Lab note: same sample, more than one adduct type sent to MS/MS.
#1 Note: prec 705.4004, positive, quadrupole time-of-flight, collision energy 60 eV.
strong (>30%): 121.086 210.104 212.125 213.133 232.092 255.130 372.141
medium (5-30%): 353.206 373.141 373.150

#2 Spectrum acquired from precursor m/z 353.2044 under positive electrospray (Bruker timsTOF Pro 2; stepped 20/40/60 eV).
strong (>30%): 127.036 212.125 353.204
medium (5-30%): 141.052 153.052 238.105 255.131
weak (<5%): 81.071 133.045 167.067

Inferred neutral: 352.1966 from 705.4004 as [2M+H]+, 352.1971 from 353.2044 as [M+H]+
{"formula": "C19H26F2N2O2", "fragments": "from the [M+H]+ precursor, 255.131 C13H17F2N2O+; 238.105 C13H14F2NO+; 212.125 C12H16F2N+; 153.052 C9H7F2+; 127.036 C7H5F2+", "smiles": "O=C(NC1CCC(O)CC1)N1CCC(Cc2c(F)cccc2F)CC1", "name": "4-[(2,6-difluorophenyl)methyl]-N-[(1r,4r)-4-hydroxycyclohexyl]piperidine-1-carboxamide"}
